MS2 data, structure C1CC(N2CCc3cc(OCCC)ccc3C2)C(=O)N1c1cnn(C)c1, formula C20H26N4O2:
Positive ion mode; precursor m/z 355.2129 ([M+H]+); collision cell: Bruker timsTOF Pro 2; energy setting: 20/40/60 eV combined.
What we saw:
Tall, over 30%: 355.215 [C20H27N4O2+]
Medium, 5 to 30%: 110.072 [C5H8N3+] 121.066 [C8H9O+] 135.081 [C9H11O+] 164.083 [C8H10N3O+] 193.110 [C9H13N4O+] 218.155 [C14H20NO+]
Short, up to 5%: 95.061 [C5H7N2+] 108.057 [C5H6N3+] 132.058 133.065 [C9H9O+] 136.052 [C6H6N3O+] 148.077 [C9H10NO+] 149.085 165.114 [C8H13N4+] 191.131
